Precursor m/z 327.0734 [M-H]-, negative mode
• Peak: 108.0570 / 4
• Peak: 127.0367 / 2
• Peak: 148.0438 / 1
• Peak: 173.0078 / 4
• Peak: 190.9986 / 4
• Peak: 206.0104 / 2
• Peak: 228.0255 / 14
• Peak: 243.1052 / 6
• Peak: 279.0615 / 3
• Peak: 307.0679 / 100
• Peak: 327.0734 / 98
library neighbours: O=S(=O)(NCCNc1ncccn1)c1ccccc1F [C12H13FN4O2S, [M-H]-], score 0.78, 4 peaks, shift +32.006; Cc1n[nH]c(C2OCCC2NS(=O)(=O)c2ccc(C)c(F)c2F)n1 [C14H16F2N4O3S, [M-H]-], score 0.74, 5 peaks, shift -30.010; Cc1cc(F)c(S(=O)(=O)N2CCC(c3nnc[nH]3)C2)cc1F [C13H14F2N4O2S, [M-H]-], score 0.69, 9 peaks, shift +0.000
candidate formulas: C13H14F2N4O2S (+0.4 ppm), C10H13ClN8O3 (+2.3 ppm), C16H19ClFO2P (+3.5 ppm), C15H12F4N2O2 (-8.6 ppm); 83 CHNOPSFCl formulas within 10 ppm
formula: C13H14F2N4O2S
smiles: n1nc[nH]c1C1CCN(S(=O)(=O)c2cc(C)c(F)cc2F)C1
instrument: Bruker timsTOF Pro 2
collision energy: 20 eV
ccs: 163.9
